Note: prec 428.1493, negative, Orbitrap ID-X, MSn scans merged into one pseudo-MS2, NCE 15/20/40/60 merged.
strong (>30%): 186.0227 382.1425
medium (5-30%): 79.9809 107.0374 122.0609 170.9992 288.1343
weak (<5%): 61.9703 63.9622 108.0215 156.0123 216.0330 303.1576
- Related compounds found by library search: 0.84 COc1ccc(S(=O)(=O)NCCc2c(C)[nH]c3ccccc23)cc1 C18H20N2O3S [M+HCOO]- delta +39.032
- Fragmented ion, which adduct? [M+HCOO]-
- Formula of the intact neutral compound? C17H25N3O5S
- Which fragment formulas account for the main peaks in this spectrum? 382.1425 C17H24N3O5S-, 216.0330 C8H10NO4S-, 186.0227 C7H8NO3S-, 170.9992 C6H5NO3S-, 156.0123 C6H6NO2S-, 122.0609 C7H8NO-, 107.0374 C6H5NO-, 79.9809 H2NO2S-
- Which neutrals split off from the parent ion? CH2O2 (formic acid from the adduct) to 382.1425
- Which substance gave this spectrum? Veralipride
- Any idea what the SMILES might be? C=CCN1CCCC1CNC(=O)c1cc(S(N)(=O)=O)cc(OC)c1OC
